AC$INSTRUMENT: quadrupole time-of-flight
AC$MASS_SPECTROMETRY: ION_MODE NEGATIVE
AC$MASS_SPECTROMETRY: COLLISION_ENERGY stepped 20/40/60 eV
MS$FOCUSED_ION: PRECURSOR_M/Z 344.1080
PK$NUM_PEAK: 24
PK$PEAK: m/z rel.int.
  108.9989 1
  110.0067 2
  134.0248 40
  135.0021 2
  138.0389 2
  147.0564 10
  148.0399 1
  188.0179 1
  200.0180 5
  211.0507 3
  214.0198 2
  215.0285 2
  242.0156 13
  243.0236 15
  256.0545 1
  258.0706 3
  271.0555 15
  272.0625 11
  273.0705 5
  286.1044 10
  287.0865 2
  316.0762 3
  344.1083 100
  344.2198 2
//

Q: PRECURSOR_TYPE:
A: [M-H]-
Q: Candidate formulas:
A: C11H25Cl2N5OS (-1.2 ppm), C17H19N3O3S (+1.6 ppm), C13H18F2N5O2P (-3.9 ppm), C15H16FN7S (-5.6 ppm), C14H29Cl2NS2 (+9.9 ppm); 73 CHNOPSFCl formulas within 10 ppm
Q: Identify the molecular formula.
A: C17H19N3O3S
Q: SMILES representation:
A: CCSc1ccc(C(=O)Nc2cccc(OCC(=O)NC)c2)cn1
